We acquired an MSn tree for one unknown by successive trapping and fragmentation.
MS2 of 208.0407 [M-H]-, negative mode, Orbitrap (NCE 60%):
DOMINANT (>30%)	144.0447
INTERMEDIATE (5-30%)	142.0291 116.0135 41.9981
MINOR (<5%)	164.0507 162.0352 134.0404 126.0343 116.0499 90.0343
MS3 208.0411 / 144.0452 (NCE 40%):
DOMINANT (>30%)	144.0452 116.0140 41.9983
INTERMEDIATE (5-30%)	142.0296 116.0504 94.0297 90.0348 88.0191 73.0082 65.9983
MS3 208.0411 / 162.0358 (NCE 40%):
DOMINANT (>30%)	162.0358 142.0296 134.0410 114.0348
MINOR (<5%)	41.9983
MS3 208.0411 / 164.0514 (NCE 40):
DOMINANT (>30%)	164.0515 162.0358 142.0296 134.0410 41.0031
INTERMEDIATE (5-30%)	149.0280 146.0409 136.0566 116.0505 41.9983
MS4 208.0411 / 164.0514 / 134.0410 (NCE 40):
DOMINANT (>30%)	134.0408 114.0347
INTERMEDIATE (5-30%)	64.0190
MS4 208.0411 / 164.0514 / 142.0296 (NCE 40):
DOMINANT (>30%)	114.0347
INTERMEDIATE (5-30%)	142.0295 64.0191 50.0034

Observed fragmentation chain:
C10H7FNO3-, minus CHFO2 gives C9H6NO-
C10H7FNO3-, minus CH2O2 gives C9H5FNO-
C10H7FNO3-, minus CO2 gives C9H7FNO-, minus CH2O gives C8H5FN-
C10H7FNO3-, minus CO2 gives C9H7FNO-, minus FH3 gives C9H4NO-
Write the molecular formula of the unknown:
C10H8FNO3
Identify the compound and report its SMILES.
C(=O)(O)c1cc2c(cc1F)NC(=O)CC2
